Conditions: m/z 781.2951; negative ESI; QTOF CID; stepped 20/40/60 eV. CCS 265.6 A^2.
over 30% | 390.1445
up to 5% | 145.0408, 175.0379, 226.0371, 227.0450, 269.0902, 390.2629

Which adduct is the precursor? [2M-H]-. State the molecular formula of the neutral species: C20H20F3N3O2. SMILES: CC(C)N(Cc1cc(O)cc(C(F)(F)F)c1)Cc1nnc(-c2ccccc2)o1. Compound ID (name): 3-({[(5-phenyl-1,3,4-oxadiazol-2-yl)methyl](propan-2-yl)amino}methyl)-5-(trifluoromethyl)phenol.
